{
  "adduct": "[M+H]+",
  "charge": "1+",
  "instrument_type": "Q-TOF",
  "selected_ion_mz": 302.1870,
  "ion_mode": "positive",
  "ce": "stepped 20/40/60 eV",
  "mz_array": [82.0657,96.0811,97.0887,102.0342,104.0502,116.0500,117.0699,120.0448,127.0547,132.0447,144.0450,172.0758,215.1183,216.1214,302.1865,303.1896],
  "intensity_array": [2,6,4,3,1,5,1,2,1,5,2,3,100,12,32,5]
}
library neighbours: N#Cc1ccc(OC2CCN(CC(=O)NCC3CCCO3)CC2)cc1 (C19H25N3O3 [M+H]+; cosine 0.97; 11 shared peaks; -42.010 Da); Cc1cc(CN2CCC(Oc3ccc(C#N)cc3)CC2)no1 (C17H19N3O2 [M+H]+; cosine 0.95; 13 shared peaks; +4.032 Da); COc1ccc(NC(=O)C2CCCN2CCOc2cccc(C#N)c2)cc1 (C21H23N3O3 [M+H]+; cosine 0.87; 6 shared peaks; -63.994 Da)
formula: C17H23N3O2
smiles: c1(C#N)cccc(OC2CCN(CCC(=O)N(C)C)CC2)c1
